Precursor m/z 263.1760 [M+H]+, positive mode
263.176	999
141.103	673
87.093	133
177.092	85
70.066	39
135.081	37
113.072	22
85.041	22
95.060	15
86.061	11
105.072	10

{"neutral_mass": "262.1681", "candidate_formulas": "C8H22N8S (-0.3 ppm), C15H22N2O2 (+2.3 ppm), C10H23ClN6 (+5.5 ppm); 7 CHNOPSFCl formulas within 10 ppm", "formula": "C15H22N2O2", "precursor_ion": "C15H23N2O2+", "fragments": "177.092 C11H13O2+; 141.103 C7H13N2O+; 135.081 C9H11O+; 87.093 C4H11N2+; 70.066 C4H8N+", "smiles": "Cc1cccc(OCCC(=O)N2CCC(N)C2)c1C", "instrument": "Bruker timsTOF Pro 2", "collision_energy": "20 eV", "ccs": "166.8"}
